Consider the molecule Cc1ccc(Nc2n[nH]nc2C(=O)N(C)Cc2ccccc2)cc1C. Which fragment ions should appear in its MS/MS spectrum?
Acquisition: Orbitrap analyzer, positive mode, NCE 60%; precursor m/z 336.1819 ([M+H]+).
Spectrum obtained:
Major (above 30% of base peak) | 91.054
Moderate (5-30%) | 159.092,131.073,160.076
Minor (below 5%) | 245.128,227.117,214.085,132.081,160.100,187.087,184.087,157.076,105.070,198.103,130.065,65.039
